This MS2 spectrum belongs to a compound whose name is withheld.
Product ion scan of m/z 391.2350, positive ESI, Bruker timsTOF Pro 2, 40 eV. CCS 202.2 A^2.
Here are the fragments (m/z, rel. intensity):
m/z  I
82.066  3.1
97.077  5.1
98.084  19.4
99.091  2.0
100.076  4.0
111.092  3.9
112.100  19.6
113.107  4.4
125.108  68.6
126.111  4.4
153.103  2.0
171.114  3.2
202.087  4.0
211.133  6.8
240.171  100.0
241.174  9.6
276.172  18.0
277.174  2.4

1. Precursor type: [M+H]+
2. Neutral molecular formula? C20H30N4O4
3. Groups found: amide, methoxy, tertiary amine, benzene ring, piperazine, morpholine
4. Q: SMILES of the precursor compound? COc1ccc(NC(=O)C(C)N2CCN(CC(=O)N3CCOCC3)CC2)cc1
5. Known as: N-(4-methoxyphenyl)-2-{4-[2-(morpholin-4-yl)-2-oxoethyl]piperazin-1-yl}propanamide
